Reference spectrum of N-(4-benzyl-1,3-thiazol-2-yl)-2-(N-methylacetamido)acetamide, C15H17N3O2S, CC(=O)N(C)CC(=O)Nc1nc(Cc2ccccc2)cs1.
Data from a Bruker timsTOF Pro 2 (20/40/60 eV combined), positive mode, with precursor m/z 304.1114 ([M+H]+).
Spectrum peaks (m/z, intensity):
304.111,"0.02" C15H18N3O2S+ | 302.097,"0.02" | 286.101,"0.04" C15H16N3OS+ | 245.075,"0.04" C13H13N2OS+ | 193.061,"0.06" | 191.064,"0.77" C10H11N2S+ | 189.046,"0.12" | 134.041,"0.02" | 114.055,"1.00" C5H8NO2+ | 113.017,"0.35" C4H5N2S+ | 91.055,"0.07" C7H7+ | 86.060,"0.27" C4H8NO+ | 70.995,"0.03"
